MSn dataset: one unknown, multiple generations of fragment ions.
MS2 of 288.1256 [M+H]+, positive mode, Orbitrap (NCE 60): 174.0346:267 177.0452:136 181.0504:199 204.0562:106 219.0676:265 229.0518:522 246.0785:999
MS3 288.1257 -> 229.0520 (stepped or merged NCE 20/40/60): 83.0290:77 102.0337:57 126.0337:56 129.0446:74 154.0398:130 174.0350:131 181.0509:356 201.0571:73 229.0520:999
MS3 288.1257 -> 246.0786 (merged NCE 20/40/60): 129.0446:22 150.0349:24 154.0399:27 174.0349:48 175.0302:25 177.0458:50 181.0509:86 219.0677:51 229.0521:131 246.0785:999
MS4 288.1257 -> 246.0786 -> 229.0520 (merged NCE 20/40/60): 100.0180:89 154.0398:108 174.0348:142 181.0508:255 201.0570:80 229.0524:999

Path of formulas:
C14H15FN5O+ -(C3H9N)-> C11H6FN4O+
C14H15FN5O+ -(C3H6)-> C11H9FN5O+ -(H3N)-> C11H6FN4O+
- From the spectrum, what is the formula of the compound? C14H14FN5O
- Identify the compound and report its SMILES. CC(C)Oc1ccc(-c2[nH]nc3ncnc(N)c23)cc1F
